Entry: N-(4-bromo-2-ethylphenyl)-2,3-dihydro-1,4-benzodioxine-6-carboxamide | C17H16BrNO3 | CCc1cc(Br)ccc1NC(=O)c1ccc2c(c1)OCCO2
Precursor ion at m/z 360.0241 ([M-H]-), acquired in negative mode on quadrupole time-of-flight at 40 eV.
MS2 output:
Dominant (over 30%): m/z 78.9193 [Br-] 79.0186 [C5H3O-] 105.0216 [C6H3NO-] 107.0140 [C6H3O2-]
Intermediate (5 to 30%): m/z 331.9933 [C15H11BrNO3-] 360.0238 [C17H15BrNO3-]
Minor (up to 5%): m/z 237.0426 313.9767
